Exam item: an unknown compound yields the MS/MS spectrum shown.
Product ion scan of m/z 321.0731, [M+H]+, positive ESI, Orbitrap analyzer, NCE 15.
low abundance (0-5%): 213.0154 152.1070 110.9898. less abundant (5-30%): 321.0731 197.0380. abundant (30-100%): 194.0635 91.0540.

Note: [M+H]+ assumed; M = 321.0731 - 1.0073 = 320.0658 Da.
There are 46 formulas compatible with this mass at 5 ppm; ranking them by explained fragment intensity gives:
C15H16N2O2S2 +1.6 ppm, 100%
C12H17FN2O3S2 -2.0 ppm, 100%
C10H11F3N6OS -2.8 ppm, 99%
C7H18ClFN6OS2 +0.7 ppm, 61%
C9H22Cl2N4S2 -1.5 ppm, 54%
Fragment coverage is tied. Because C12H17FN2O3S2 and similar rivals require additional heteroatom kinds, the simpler C15H16N2O2S2 is chosen (+1.6 ppm; RDBE 9).
Top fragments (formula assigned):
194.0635 C10H12NOS+, loss of C5H5NOS
110.9898 C5H3OS+, loss of C10H14N2OS
91.0540 C7H7+, loss of C8H10N2O2S2; benzyl/tropylium
Fragment-to-structure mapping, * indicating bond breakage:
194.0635 *C(=S)N(CCO)Cc1ccccc1
110.9898 *C(=O)c1cccs1
91.0540 *Cc1ccccc1
Answer: N-[benzyl(2-hydroxyethyl)carbamothioyl]thiophene-2-carboxamide; C15H16N2O2S2; O=C(NC(=S)N(CCO)Cc1ccccc1)c1cccs1
